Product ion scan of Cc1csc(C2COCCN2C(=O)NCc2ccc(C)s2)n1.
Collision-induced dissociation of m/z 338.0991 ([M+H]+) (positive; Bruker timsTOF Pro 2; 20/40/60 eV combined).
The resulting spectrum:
73.0108 / 24; 77.0389 / 56; 78.0463 / 45; 86.0602 / 148; 100.0218 / 551; 111.0266 / 999; 113.0237 / 65; 142.0328 / 42; 185.0749 / 371; 211.0542 / 47; 228.0809 / 22
Ion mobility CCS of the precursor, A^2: 174.4
